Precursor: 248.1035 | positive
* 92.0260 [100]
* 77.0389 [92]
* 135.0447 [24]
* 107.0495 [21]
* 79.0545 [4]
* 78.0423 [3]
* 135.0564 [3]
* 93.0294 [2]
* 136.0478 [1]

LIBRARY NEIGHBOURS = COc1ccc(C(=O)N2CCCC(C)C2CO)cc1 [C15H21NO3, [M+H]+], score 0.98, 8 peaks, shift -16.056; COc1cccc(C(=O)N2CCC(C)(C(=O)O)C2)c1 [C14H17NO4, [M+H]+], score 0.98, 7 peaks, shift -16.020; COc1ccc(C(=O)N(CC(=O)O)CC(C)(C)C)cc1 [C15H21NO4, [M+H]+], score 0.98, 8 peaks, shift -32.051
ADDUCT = [M+H]+
FORMULA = C12H13N3O3
FRAGMENTS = 135.0447 C8H7O2+; 107.0495 C7H7O+; 92.0260 C4H2N3+; 79.0545 C6H7+; 77.0389 C6H5+
DIAGNOSTIC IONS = 135.0447 = methylenedioxybenzyl or methoxybenzoyl, 77.0389 = phenyl
RDBE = 8
GROUPS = amide; methoxy; benzene ring
SMILES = CCc1nonc1NC(=O)c1ccc(OC)cc1
INSTRUMENT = Bruker timsTOF Pro 2
COLLISION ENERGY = 60 eV
CCS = 153.0
